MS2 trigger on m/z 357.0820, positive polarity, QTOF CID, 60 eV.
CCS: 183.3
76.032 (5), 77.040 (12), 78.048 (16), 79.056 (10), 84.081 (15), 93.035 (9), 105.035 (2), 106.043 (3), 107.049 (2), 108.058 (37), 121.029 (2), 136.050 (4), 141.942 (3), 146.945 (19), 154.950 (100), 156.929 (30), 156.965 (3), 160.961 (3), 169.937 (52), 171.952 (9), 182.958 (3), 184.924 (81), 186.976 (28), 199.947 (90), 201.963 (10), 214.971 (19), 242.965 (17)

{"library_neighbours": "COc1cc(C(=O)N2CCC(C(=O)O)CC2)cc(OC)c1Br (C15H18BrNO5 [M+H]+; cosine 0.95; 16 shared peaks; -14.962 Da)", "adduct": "[M+H]+", "formula": "C15H21BrN2O3", "fragments": "242.965 C9H8BrO3+; 214.971 C8H8BrO2+; 199.947 C7H5BrO2+; 186.976 C7H8BrO+; 169.937 C6H3BrO+; 154.950 C6H4Br+; 108.058 C7H8O+; 78.048 C6H6+", "diagnostic_ions": "84.081 = tetrahydropyridinium (piperidine type); 77.040 = phenyl", "smiles": "COc1cc(C(=O)N(C)C2CCNCC2)cc(OC)c1Br", "name": "4-bromo-3,5-dimethoxy-N-methyl-N-(piperidin-4-yl)benzamide"}
